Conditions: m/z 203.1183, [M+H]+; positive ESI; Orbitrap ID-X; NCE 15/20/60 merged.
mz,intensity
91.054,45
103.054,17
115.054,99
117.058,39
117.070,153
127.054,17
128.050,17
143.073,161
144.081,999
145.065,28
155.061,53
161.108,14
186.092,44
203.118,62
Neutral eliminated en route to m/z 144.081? C2H5NO. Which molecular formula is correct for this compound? C12H14N2O. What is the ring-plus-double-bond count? 7. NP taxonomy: Alkaloids; Tryptophan alkaloids; Simple indole alkaloids. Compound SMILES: CC(=O)NCCc1c[nH]c2ccccc12. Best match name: N-Acetyltryptamine.
